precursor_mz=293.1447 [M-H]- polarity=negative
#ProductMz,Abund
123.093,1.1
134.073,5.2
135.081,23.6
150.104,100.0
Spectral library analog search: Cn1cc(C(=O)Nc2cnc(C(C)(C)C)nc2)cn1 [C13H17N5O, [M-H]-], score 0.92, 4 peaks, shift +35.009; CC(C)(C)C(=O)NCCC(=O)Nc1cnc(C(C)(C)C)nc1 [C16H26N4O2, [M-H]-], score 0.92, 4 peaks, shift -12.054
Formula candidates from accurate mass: C14H22N4OS (+1.8 ppm), C11H23FN4O2S (-2.0 ppm), C12H27N2O2PS (-3.8 ppm), C14H19FN4O2 (+9.4 ppm); 20 CHNOPSFCl formulas within 10 ppm
Elemental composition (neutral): C14H22N4OS
From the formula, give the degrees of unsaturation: 6
Proposed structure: CSC1(CNC(=O)Nc2cnc(C(C)(C)C)nc2)CC1
Instrument: Bruker timsTOF Pro 2
CE: 40 eV
Collision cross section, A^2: 179.7
